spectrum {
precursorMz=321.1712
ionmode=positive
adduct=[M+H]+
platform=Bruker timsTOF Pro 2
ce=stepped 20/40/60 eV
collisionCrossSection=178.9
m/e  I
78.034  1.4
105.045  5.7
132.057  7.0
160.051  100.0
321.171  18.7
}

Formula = C19H20N4O
Smiles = Cc1ccn2ncc(C(=O)N3CCC(c4ccccc4C)C3)c2n1
Name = 3-(2-methylphenyl)-1-{5-methylpyrazolo[1,5-a]pyrimidine-3-carbonyl}pyrrolidine
